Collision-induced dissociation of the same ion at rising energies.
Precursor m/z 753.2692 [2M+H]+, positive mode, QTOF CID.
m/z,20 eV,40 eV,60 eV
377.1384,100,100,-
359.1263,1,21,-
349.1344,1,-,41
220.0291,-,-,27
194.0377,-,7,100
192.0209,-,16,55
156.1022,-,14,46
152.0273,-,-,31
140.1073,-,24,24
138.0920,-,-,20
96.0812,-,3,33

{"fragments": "156.1022 C8H14NO2+; 140.1073 C8H14NO+; 138.0920 C8H12NO+; 96.0812 C6H10N+", "formula": "C18H21ClN4O3", "smiles": "Cc1c(C(=O)N2CCCC(CCC(=O)O)C2)nnn1-c1ccccc1Cl", "name": "3-{1-[1-(2-chlorophenyl)-5-methyl-1H-1,2,3-triazole-4-carbonyl]piperidin-3-yl}propanoic acid"}
